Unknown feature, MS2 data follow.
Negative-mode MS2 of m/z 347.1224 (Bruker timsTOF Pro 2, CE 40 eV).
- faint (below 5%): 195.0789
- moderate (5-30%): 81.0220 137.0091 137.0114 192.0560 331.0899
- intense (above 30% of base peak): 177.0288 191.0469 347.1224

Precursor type [M-H]-; M(neutral) = 347.1224 + 1.0073 = 348.1297 Da.
With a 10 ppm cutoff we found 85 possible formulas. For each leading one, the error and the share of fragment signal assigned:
C15H19F3N2O4 0.0 ppm, 100%
C13H16N8O4 +0.6 ppm, 100%
C18H18F2N2O3 +3.2 ppm, 100%
Coverage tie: C18H18F2N2O3 and C13H16N8O4. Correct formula C18H18F2N2O3, mass error +3.2 ppm, RDBE 10.
Candidate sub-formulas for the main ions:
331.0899 C17H13F2N2O3-, loss of CH4
191.0469 C9H7N2O3-, loss of C9H10F2
177.0288 C8H5N2O3-, loss of C10H12F2
137.0114 C6H3NO3-, loss of C12H14F2N
81.0220 C4H3NO-, loss of C14H14F2NO2
Substructures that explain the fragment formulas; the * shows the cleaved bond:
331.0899 *Oc1cc(=O)[nH]cc1C(=O)N1CCC(c2c(F)cccc2F)CC1
137.0114 *Oc1cc(=O)[nH]cc1C(*)=O
Annotation: COc1cc(=O)[nH]cc1C(=O)N1CCC(c2c(F)cccc2F)CC1, C18H18F2N2O3
